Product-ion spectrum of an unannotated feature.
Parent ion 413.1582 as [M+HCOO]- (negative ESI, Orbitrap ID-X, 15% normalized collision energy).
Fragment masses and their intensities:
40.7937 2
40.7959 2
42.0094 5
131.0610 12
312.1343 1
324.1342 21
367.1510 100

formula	C18H20N6O3
groups	amide; methoxy; benzene ring; pyridine
smiles	COCCOc1cc(C(=O)NCc2nnnn2-c2ccc(C)cc2)ccn1
